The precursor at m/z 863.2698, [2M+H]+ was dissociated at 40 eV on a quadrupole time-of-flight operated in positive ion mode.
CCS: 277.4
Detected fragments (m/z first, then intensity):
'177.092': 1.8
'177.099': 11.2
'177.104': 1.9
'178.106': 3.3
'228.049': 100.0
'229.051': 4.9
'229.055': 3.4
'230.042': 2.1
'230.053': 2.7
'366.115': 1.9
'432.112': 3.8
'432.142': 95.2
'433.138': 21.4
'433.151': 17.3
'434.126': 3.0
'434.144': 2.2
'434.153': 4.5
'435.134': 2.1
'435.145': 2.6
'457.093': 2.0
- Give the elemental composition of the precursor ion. C42H45F2N6O8S2+
- Formula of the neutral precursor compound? C21H22FN3O4S
- From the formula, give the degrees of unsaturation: 12
- Which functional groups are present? amide, lactam, sulfonamide, benzene ring, pyrrolidine, aryl fluoride
- Common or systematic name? 1-(4-fluorobenzenesulfonyl)-N-[3-(2-oxopyrrolidin-1-yl)phenyl]pyrrolidine-2-carboxamide
- Top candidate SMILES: O=C(Nc1cccc(N2CCCC2=O)c1)C1CCCN1S(=O)(=O)c1ccc(F)cc1
